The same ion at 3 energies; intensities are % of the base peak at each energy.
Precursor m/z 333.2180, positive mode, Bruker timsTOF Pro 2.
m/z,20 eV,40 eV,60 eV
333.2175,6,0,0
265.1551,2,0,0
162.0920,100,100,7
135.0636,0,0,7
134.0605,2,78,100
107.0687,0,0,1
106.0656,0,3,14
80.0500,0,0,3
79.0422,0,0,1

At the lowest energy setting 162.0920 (C10H12NO+) is the base peak; at the highest, 134.0605 (C8H8NO+) is.
- Ion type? [M+H]+
- Formula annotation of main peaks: 162.0920 C10H12NO+, 134.0605 C8H8NO+, 106.0656 C7H8N+
- Based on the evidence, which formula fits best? C19H28N2O3
- Assigned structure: CCC(OC1CCCC1)C(=O)NC1CCCOC1c1ccncc1
